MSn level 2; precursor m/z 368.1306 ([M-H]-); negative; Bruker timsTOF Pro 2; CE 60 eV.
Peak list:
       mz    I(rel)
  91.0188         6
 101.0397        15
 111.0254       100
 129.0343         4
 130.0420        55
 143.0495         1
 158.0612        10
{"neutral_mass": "369.1376", "fragments": "130.0420 C9H6O-, 111.0254 C6H4FO-, 101.0397 C8H5-", "formula": "C21H20FNO4", "rdbe": "12", "smiles": "O=C(O)c1cc2cc(CN3CCC(Oc4ccc(F)cc4)CC3)ccc2o1"}
